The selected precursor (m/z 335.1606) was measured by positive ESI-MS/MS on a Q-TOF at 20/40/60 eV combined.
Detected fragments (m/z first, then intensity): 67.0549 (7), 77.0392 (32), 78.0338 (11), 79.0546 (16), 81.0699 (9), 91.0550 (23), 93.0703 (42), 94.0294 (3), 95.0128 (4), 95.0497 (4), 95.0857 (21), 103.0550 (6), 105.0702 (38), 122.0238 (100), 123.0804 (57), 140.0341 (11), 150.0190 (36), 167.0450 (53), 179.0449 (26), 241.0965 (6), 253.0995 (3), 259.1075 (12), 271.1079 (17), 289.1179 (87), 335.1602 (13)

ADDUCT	[M+H]+
FORMULA	C17H22N2O5
SMILES	CCOC1CC(NC(=O)c2ccc(C(=O)O)cn2)C12CCOCC2
